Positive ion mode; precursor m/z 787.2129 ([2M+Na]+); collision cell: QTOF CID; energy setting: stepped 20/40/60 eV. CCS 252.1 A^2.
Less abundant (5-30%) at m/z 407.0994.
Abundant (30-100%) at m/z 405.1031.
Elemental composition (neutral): C16H22N4O3S2.
